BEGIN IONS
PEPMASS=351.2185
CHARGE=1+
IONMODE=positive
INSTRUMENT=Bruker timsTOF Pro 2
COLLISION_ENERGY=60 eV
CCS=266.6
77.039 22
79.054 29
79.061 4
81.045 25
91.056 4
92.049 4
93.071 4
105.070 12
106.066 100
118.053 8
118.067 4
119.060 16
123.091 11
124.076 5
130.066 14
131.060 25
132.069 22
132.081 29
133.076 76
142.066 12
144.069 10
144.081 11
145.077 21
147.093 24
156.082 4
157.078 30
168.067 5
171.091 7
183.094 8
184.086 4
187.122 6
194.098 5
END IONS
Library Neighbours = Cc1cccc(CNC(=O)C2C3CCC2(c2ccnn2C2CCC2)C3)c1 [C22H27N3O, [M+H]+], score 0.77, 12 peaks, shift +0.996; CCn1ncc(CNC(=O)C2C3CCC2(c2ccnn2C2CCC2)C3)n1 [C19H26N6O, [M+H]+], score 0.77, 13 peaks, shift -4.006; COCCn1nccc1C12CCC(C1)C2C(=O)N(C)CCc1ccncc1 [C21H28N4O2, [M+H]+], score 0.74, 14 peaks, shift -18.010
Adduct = [M+H]+
Candidate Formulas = C21H26N4O (+1.6 ppm), C18H27FN4O2 (-1.7 ppm), C14H31N4O4P (+8.4 ppm), C19H36Cl2O (-8.8 ppm); 28 CHNOPSFCl formulas within 10 ppm
Formula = C21H26N4O
Fragments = 157.078 C10H9N2+, 133.076 C8H9N2+, 106.066 C7H8N+
Smiles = Cc1cccc(CNC(=O)C2C3CCC2(c2ccnn2C2CCC2)C3)n1
